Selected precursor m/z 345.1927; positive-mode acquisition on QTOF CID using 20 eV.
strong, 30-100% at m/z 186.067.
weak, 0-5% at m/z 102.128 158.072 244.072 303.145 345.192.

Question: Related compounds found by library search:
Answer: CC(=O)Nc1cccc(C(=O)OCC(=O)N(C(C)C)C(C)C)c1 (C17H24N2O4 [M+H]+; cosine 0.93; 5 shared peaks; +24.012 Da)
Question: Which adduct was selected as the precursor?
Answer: [M+H]+
Question: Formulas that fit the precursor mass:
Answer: C18H24N4O3 (+1.7 ppm), C10H28N6O5S (+3.6 ppm), C13H30F2N4S2 (-7.5 ppm), C18H29FO3S (+9.5 ppm); 43 CHNOPSFCl formulas within 10 ppm
Question: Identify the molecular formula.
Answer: C18H24N4O3
Question: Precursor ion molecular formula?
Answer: C18H25N4O3+
Question: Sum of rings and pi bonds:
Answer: 9
Question: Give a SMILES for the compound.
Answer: c1(-c2n[nH]c(C)n2)cccc(C(=O)OCC(=O)N(C(C)C)C(C)C)c1
Question: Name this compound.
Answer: [bis(propan-2-yl)carbamoyl]methyl 3-(5-methyl-1H-1,2,4-triazol-3-yl)benzoate
